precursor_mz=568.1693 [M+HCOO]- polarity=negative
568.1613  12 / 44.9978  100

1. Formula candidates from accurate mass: C28H27ClF5NO (+1.8 ppm), C28H30ClF4NS (-2.4 ppm), C32H30NO2PS (-4.6 ppm); 209 CHNOPSFCl formulas within 5 ppm
2. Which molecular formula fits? C28H27ClF5NO
3. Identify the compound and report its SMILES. OC1(c2ccc(Cl)c(C(F)(F)F)c2)CCN(CCCC(c2ccc(F)cc2)c2ccc(F)cc2)CC1
4. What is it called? Penfluridol
5. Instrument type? Orbitrap ID-X
6. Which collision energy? 15% (normalized)
